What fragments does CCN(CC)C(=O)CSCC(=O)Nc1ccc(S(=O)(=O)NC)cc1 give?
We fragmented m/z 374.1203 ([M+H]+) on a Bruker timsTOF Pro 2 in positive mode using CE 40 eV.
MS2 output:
{72.081, 168} = C4H10N+; {86.096, 999} = C5H12N+; {118.069, 40} = C5H12NS+; {132.046, 42}; {146.064, 56} = C6H12NOS+; {160.080, 845} = C7H14NOS+; {162.076, 56}; {199.054, 270} = C8H11N2O2S+
